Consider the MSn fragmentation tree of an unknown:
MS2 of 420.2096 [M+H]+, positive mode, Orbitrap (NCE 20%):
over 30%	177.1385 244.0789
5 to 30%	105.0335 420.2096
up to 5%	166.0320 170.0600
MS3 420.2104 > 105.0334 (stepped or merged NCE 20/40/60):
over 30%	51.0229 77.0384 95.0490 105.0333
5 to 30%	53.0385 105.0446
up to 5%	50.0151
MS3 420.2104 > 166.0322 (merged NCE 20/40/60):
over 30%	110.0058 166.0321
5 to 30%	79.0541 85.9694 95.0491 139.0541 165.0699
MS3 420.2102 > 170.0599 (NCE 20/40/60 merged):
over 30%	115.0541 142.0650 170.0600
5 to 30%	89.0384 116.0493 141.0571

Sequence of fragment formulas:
C25H30N3OS+ -(C18H25N3S)-> C7H5O+
C25H30N3OS+ -(C17H22N2)-> C8H8NOS+
What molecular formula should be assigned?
C25H29N3OS
Molecular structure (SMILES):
CCc1cc(CN2CCN(Cc3ccccc3)CC2)c(NC(=O)c2ccccc2)s1
Which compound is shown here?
N-{3-[(4-benzylpiperazin-1-yl)methyl]-5-ethylthiophen-2-yl}benzamide
